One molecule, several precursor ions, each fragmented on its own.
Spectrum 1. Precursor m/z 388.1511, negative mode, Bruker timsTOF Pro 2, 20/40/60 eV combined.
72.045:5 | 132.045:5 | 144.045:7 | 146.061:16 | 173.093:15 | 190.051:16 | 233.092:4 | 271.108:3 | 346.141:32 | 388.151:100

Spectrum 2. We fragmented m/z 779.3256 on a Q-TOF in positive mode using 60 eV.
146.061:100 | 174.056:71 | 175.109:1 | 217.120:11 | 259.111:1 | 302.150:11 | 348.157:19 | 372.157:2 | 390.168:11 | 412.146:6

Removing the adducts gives 389.1584 from 388.1511 as [M-H]-, 389.1592 from 779.3256 as [2M+H]+.
formula: C19H23N3O6
fragments: from the [M-H]- precursor, 346.141 C17H20N3O5-; 173.093 C7H13N2O3-; 146.061 C9H8NO-; 144.045 C9H6NO-; 132.045 C8H6NO-
smiles: CC(=O)N(CC(=O)O)CC1CN(C(=O)CN2Cc3ccccc3C2=O)CCO1
